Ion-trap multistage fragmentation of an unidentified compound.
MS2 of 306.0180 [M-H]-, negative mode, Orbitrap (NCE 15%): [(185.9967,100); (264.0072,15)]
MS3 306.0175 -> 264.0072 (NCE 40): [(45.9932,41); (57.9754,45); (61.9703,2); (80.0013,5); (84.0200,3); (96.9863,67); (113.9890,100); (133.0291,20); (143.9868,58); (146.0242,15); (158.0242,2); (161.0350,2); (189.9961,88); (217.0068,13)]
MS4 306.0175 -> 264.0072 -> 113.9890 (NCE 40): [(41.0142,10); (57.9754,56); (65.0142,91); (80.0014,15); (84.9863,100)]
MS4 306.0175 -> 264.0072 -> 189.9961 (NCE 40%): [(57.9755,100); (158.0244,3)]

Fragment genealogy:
C12H8N3O5S- -(C2H2O)-> C10H6N3O4S- -(C7H4NO3)-> C3H2N2OS-
{"formula": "C12H9N3O5S", "class": "Benzoic acids and derivatives", "smiles": "CC(=O)Oc1ccccc1C(=O)Nc1ncc([N+](=O)[O-])s1", "name": "Nitazoxanide"}
